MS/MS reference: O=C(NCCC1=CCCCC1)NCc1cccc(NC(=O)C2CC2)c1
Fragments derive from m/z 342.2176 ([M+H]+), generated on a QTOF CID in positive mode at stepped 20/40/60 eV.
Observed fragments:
(106.065,12) C7H8N+;(132.045,15) C8H6NO+;(146.061,17) C9H8NO+;(174.092,100) C11H12NO+;(191.119,28) C11H15N2O+;(217.098,55) C12H13N2O2+;(234.124,27) C12H16N3O2+;(342.218,39) C20H28N3O2+
Collision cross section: 184.7
